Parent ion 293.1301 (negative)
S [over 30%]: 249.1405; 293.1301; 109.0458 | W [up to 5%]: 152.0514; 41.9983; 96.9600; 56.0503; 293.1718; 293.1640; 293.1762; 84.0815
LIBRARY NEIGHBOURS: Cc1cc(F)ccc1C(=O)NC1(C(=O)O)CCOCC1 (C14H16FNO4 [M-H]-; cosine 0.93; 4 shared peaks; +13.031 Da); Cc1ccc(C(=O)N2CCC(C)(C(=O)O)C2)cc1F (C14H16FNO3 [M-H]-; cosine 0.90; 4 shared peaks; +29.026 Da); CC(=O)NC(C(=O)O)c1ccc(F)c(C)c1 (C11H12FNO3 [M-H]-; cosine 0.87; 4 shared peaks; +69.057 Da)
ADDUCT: [M-H]-
FORMULA: C15H19FN2O3
FRAGMENTS: 249.1405 C14H18FN2O-; 152.0514 C8H7FNO-; 109.0458 C7H6F-; 41.9983 CNO-
DIAGNOSTIC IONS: 41.9983 = cyanate
RDBE: 7
SMILES: C1CCN(C(=O)c2ccc(F)c(C)c2)CCN1CC(=O)O
INSTRUMENT: Orbitrap ID-X, MSn scans merged into one pseudo-MS2
COLLISION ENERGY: NCE 20/30/40/60 merged
